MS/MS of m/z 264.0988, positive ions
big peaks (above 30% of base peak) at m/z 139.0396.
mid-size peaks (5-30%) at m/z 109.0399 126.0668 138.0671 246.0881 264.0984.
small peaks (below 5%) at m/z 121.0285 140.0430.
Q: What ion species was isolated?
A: [M+H]+
Q: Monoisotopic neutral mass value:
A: 263.0906
Q: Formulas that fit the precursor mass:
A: C11H18ClNO4 (-3.5 ppm), C12H13N3O4 (+3.5 ppm), C12H14ClN5 (-8.6 ppm); 20 CHNOPSFCl formulas within 10 ppm
Q: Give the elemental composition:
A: C12H13N3O4
Q: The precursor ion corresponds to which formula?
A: C12H14N3O4+
Q: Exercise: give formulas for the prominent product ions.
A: 246.0881 C12H12N3O3+, 139.0396 C7H7O3+, 109.0399 C5H5N2O+
Q: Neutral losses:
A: H2O (water) to 246.0881
Q: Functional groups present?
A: carboxylic acid, amide, furan, pyrazole
Q: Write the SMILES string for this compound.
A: Cc1oc(CNC(=O)c2ccnn2C)cc1C(=O)O
Q: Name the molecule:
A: 2-methyl-5-{[(1-methyl-1H-pyrazol-5-yl)formamido]methyl}furan-3-carboxylic acid
Q: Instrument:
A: Bruker timsTOF Pro 2
Q: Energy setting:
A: 20 eV
